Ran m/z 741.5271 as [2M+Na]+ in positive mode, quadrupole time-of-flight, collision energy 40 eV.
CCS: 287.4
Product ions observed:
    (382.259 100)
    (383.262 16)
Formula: C20H33N5O
Fragments: 382.259 C20H33N5NaO+
Rdbe: 7
